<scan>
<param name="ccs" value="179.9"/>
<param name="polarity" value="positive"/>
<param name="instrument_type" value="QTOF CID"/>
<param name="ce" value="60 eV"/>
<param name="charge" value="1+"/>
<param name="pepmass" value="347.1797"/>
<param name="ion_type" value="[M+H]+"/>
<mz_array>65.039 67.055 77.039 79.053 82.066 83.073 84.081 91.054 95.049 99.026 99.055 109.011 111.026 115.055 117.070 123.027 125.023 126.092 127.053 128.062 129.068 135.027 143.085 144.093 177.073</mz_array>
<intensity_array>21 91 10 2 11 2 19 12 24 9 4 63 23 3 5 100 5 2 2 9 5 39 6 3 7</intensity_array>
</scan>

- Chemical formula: C19H26N2O2S
- Formula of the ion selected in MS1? C19H27N2O2S+
- Present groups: amide; thioether; benzene ring; piperidine
- Translate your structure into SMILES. CC(=O)NC1CCN(C(=O)C2(Sc3ccccc3)CCCC2)CC1
